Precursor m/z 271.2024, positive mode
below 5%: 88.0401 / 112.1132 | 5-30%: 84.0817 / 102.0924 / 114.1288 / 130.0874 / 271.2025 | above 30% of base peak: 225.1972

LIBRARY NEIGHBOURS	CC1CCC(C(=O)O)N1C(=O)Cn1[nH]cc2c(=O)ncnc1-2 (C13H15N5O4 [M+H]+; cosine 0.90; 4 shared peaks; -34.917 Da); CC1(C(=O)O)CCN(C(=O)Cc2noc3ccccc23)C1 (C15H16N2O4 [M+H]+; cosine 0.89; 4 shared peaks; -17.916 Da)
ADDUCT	[M+H]+
FORMULA	C14H26N2O3
FRAGMENTS	225.1972 C13H25N2O+, 130.0874 C6H12NO2+, 114.1288 C7H16N+, 102.0924 C5H12NO+, 84.0817 C5H10N+
SMILES	C1(C)CC(C)CN(C(=O)CNC(CCC)C(=O)O)C1
NAME	2-{[2-(3,5-dimethylpiperidin-1-yl)-2-oxoethyl]amino}pentanoic acid
INSTRUMENT	Bruker timsTOF Pro 2
COLLISION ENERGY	20/40/60 eV combined
CCS	170.3
